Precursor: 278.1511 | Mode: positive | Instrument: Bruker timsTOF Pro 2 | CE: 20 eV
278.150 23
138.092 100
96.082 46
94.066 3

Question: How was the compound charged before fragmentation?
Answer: [M+H]+
Question: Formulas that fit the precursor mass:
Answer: C14H19N3O3 (+4.3 ppm), C14H19F4N (-5.6 ppm), C9H17F2N7O (-8.8 ppm); 13 CHNOPSFCl formulas within 10 ppm
Question: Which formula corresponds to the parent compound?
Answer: C14H19N3O3
Question: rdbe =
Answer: 7
Question: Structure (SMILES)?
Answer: c1(=O)cc(COC)ncn1Cc1ncc(C(C)(C)C)o1
